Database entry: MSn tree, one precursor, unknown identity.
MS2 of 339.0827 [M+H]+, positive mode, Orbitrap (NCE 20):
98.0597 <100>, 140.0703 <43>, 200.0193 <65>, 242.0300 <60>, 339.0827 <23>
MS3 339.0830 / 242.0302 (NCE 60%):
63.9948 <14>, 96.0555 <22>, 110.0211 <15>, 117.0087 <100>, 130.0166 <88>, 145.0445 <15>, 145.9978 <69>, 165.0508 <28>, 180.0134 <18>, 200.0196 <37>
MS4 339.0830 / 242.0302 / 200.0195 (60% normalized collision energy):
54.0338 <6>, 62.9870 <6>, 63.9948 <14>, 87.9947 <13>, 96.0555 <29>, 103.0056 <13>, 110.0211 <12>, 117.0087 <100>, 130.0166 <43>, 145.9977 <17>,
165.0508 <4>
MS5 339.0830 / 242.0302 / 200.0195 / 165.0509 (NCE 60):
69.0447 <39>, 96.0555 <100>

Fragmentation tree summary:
C12H15ClF3N4O2+, minus C5H7NO gives C7H8ClF3N3O+, minus C2H2O gives C5H6ClF3N3+, minus Cl gives C5H6F3N3+
{"formula": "C12H14ClF3N4O2", "smiles": "N(C(=O)CC1CCCC(=O)N1)c1nn(CC(F)(F)F)cc1Cl"}
